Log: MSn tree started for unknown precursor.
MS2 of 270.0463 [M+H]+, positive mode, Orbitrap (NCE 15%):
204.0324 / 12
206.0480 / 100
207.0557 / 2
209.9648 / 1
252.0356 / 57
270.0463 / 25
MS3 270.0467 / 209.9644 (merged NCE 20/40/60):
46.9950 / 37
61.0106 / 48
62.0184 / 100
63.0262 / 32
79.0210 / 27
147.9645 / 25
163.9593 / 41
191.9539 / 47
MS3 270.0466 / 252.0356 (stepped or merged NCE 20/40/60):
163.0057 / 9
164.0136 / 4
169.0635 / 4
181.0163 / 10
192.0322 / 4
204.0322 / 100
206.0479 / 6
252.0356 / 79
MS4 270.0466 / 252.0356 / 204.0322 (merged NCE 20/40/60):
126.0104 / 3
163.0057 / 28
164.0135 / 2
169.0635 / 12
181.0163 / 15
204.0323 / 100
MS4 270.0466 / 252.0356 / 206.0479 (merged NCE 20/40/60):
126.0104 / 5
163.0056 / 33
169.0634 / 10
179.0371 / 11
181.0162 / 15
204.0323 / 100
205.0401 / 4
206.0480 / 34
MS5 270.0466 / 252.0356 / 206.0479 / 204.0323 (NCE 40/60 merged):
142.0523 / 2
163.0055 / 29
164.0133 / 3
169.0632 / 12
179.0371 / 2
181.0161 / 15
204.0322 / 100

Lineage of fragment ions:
C11H13ClN3OS+, minus H2O gives C11H11ClN3S+, minus CH4S gives C10H7ClN3+
C11H13ClN3OS+, minus H2O gives C11H11ClN3S+, minus CH2S gives C10H9ClN3+, minus H2 gives C10H7ClN3+
- MolecularFormula: C11H12ClN3OS
- Annotated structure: C(CNc1ccc2cc(Cl)cnc2n1)[S+](C)[O-]
